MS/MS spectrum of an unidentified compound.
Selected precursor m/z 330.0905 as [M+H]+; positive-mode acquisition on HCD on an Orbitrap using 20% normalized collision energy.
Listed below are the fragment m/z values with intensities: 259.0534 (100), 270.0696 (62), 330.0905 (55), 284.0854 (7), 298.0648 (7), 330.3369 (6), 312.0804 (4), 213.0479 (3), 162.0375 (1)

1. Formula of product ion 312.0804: C16H14N3O2S+
2. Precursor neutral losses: H2O (water) to 312.0804, CH4O (methanol) to 298.0648, CH2O2 (formic acid (or H2O + CO)) to 284.0854
3. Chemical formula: C16H15N3O3S
4. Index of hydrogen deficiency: 11
5. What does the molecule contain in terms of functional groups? ester, amide, methoxy, benzene ring, indole, thiazole
6. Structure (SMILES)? COC(=O)CNC(=O)c1csc(-c2cc3ccccc3n2C)n1
